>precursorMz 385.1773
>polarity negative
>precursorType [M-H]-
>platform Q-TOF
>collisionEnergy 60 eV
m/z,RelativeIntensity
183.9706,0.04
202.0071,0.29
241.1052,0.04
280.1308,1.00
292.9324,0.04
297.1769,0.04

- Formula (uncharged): C21H26N2O5
- Give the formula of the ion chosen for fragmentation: C21H25N2O5-
- Structure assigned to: 1-(4-{6-oxaspiro[2.5]octane-1-amido}benzoyl)piperidine-4-carboxylic acid
- 2D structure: O=C(O)C1CCN(C(=O)c2ccc(NC(=O)C3CC34CCOCC4)cc2)CC1
